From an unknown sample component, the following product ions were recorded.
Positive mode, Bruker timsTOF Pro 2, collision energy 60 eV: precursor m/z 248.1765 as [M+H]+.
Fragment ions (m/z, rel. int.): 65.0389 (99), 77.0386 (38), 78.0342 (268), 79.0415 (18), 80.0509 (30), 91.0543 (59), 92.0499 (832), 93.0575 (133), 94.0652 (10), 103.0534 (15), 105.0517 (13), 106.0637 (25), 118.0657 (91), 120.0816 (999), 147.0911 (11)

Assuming [M+H]+, subtracting the adduct gives 248.1765 - 1.0073 = 247.1692 Da for the neutral.
There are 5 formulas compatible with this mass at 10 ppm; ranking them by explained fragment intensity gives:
C14H21N3O +3.1 ppm, 100%
C7H18FN9 +9.3 ppm, 53%
C11H22FN3O2 -1.5 ppm, 1%
Fragment-based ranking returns C14H21N3O; error = +3.1 ppm, RDBE = 6.
Main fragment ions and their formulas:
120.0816 C8H10N+, loss of C6H12N2O
118.0657 C8H8N+, loss of C6H14N2O
93.0575 C6H7N+, loss of C8H15N2O
92.0499 C6H6N+, loss of C8H16N2O
91.0543 C7H7+, loss of C7H15N3O
78.0342 C5H4N+, loss of C9H18N2O
65.0389 C5H5+, loss of C9H17N3O
The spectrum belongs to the C14H21N3O compound CC1CN(C(=O)CCCc2ccccn2)CCN1.
